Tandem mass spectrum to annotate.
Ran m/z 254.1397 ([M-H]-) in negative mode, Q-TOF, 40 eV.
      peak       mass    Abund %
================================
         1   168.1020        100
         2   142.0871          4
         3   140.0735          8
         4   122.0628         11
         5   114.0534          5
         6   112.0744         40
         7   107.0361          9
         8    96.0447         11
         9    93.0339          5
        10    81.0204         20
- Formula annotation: C13H21NO4
- SMILES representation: CCOC1CC1C(=O)N(CC(C)C(=O)O)C1CC1
- What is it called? 3-[N-cyclopropyl-1-(2-ethoxycyclopropyl)formamido]-2-methylpropanoic acid
